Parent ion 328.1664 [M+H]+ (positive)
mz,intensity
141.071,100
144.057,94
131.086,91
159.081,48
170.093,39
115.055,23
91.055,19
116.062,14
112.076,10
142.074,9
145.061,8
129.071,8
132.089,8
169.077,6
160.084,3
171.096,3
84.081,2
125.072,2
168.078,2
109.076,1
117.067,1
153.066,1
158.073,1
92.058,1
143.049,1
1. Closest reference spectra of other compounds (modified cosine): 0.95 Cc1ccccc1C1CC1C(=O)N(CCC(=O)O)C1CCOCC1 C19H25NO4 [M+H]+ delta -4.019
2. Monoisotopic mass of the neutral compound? 327.1583
3. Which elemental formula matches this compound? C18H21N3O3
4. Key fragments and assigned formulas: 170.093 C7H12N3O2+, 159.081 C11H11O+, 141.071 C11H9+, 131.086 C10H11+, 116.062 C9H8+, 115.055 C9H7+, 112.076 C6H10NO+, 91.055 C7H7+
5. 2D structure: C1CN(C(=O)C2CC2c2cccc(C)c2)CCC1c1n[nH]c(=O)o1
6. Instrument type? Bruker timsTOF Pro 2
7. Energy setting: 40 eV
8. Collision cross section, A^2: 183.2
